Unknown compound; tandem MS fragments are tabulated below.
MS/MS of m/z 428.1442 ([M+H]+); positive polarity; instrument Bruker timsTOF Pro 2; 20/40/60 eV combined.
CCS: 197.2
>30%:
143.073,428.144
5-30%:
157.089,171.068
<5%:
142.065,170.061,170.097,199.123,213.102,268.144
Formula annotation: C22H22FN3O3S. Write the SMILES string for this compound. Cc1cc(C(=O)N2CCCN(S(=O)(=O)c3ccc(F)cc3)CC2)c2ccccc2n1.
